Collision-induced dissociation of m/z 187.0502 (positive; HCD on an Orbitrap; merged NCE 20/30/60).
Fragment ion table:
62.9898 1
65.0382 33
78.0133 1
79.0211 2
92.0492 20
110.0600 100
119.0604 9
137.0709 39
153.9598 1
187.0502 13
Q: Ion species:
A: [M+H-H2O]+
Q: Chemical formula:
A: C10H8N2O3
Q: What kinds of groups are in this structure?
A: carboxylic acid; pyridine; pyrimidine
Q: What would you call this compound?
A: 9-METHYL-4-OXO-4H-PYRIDO[1,2-A]PYRIMIDINE-3-CARBOXYLIC ACID
Q: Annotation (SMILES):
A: Cc1cccn2c(=O)c(C(=O)O)cnc12
